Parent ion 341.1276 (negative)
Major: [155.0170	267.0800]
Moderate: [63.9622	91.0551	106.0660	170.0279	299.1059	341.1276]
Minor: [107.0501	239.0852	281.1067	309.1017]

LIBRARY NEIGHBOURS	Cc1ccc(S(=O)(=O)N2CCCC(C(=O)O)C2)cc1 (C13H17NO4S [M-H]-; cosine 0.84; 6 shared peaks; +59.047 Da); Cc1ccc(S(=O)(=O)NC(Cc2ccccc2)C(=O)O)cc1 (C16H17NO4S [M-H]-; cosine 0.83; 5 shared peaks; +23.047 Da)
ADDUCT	[M-H]-
FORMULA	C14H22N4O4S
SMILES	COC(=O)C(CCCN=C(N)N)NS(=O)(=O)c1ccc(C)cc1
NAME	Tame
INSTRUMENT	Orbitrap ID-X
COLLISION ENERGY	merged NCE 15/20/60
